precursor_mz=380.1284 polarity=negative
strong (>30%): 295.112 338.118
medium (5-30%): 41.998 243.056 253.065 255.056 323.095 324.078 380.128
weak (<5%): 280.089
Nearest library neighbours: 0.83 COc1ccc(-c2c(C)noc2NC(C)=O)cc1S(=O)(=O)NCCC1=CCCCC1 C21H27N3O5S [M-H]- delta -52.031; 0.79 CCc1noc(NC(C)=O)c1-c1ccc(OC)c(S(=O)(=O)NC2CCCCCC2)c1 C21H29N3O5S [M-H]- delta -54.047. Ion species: [M-H]-. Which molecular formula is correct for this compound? C17H23N3O5S. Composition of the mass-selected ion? C17H22N3O5S-. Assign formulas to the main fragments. 338.118 C15H20N3O4S-; 295.112 C14H19N2O3S-; 253.065 C11H13N2O3S-. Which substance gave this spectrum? N-{4-[3-(TERT-BUTYLSULFAMOYL)-4-METHOXYPHENYL]-3-METHYL-1,2-OXAZOL-5-YL}ACETAMIDE. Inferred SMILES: COc1ccc(-c2c(C)noc2NC(C)=O)cc1S(=O)(=O)NC(C)(C)C. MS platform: Orbitrap ID-X. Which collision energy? NCE 30%.
